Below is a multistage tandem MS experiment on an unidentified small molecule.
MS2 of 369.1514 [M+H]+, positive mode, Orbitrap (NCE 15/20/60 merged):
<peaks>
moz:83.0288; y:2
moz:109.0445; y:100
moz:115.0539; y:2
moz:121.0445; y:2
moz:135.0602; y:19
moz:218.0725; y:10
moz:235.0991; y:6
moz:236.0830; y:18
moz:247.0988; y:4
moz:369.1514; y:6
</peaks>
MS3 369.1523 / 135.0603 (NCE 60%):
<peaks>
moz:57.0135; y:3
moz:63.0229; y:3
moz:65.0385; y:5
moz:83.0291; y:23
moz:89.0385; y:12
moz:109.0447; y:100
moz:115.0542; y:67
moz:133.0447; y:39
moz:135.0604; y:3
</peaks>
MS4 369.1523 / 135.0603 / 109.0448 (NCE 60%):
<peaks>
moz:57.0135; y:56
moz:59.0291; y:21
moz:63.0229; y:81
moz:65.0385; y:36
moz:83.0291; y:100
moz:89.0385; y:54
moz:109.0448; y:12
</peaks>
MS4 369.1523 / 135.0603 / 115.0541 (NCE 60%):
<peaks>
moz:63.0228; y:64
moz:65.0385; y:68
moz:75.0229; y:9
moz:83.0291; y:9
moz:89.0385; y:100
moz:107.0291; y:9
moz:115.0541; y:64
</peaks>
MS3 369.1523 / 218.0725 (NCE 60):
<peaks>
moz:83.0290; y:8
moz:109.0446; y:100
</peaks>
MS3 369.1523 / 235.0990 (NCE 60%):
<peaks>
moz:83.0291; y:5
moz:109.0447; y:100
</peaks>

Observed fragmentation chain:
C20H19F2N4O+, minus C11H11FN4O gives C9H8F+, minus C2H2 gives C7H6F+
C20H19F2N4O+, minus C11H11FN4O gives C9H8F+, minus FH gives C9H7+
C20H19F2N4O+, minus C9H10FN gives C11H9FN3O+
C20H19F2N4O+, minus C9H7F gives C11H12FN4O+
formula: C20H18F2N4O
smiles: Cc1c(C(=O)NC2CC2c2cccc(F)c2)nnn1Cc1ccc(F)cc1
